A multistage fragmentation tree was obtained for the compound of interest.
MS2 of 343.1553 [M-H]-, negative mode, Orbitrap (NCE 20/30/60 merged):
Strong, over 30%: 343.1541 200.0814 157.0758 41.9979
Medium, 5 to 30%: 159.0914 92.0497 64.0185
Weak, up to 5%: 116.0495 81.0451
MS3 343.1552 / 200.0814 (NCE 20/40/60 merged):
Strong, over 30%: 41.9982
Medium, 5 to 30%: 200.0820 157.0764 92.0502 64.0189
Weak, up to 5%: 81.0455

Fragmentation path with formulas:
C21H19N4O-, minus C10H9N gives C11H10N3O-
What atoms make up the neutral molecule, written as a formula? C21H20N4O
Report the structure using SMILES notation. c12ccccc1c(CCNC(=O)c1c(C)cnn1-c1ccccc1)c[nH]2
